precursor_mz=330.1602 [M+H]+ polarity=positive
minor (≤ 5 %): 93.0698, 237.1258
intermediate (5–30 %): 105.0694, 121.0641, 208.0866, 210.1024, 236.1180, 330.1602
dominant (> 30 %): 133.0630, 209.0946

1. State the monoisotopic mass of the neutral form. 329.1528
2. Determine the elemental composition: C21H19N3O
3. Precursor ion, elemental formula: C21H20N3O+
4. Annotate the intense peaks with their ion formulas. 236.1180 C15H14N3+, 210.1024 C13H12N3+, 209.0946 C13H11N3+, 208.0866 C13H10N3+, 133.0630 C7H7N3+
5. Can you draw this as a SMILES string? CC(=NNC(=O)Nc1ccccc1)c1ccc(-c2ccccc2)cc1
6. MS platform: Orbitrap ID-X
7. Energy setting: NCE 45%
